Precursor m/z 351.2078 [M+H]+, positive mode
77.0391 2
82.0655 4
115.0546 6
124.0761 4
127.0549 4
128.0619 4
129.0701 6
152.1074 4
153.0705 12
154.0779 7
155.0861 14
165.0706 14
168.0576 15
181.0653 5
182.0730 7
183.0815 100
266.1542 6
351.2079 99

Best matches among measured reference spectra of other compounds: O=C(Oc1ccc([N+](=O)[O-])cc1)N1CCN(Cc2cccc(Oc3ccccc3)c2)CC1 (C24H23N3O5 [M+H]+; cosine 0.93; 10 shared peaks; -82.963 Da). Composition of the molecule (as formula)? C22H26N2O2. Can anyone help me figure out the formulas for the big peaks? 183.0815 C13H11O+, 168.0576 C12H8O+, 165.0706 C13H9+, 155.0861 C12H11+, 153.0705 C12H9+. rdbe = 11. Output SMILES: c1cccc(Oc2cccc(CN3CCC(N4CCCC4=O)CC3)c2)c1. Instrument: Bruker timsTOF Pro 2. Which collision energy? stepped 20/40/60 eV. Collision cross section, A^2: 188.3.
